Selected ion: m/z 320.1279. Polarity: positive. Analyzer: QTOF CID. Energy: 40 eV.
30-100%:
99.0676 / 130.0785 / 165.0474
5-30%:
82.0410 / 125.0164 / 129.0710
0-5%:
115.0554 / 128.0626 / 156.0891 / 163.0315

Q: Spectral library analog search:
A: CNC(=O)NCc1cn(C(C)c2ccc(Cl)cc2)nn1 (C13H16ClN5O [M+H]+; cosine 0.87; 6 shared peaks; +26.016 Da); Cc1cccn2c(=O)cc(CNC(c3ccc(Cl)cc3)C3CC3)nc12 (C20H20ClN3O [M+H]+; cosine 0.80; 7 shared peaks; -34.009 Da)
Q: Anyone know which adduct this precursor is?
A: [M+H]+
Q: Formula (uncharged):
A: C15H18ClN5O
Q: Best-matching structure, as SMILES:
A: CNC(=O)NCc1cn(C2CCCc3ccc(Cl)cc32)nn1
